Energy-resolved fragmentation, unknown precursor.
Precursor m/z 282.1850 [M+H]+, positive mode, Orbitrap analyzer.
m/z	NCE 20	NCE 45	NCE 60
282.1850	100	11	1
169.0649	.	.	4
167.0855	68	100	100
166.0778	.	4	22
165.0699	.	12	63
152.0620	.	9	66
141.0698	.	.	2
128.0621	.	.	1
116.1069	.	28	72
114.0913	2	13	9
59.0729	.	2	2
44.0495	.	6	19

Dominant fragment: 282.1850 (C19H24NO+) at low energy, 167.0855 (C13H11+) at high energy.
FRAGMENTS: 167.0855 C13H11+; 166.0778 C13H10+; 165.0699 C13H9+; 116.1069 C6H14NO+; 114.0913 C6H12NO+; 44.0495 C2H6N+
FORMULA: C19H23NO
CLASS: Benzenoids > Benzene and substituted derivatives > Diphenylmethanes
SMILES: CN1CCC(OC(c2ccccc2)c2ccccc2)CC1
NAME: diphenylpyraline
